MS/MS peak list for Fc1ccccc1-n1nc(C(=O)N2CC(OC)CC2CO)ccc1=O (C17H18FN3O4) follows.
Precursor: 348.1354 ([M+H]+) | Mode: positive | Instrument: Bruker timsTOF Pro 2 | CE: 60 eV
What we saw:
x=74.016 | rel=5
x=75.024 | rel=11
x=80.050 | rel=3
x=82.066 | rel=4
x=83.030 | rel=10
x=93.034 | rel=2
x=95.030 | rel=90
x=107.030 | rel=6
x=109.033 | rel=4
x=123.036 | rel=26
x=133.045 | rel=100
x=134.040 | rel=3
x=161.051 | rel=3
x=189.046 | rel=3
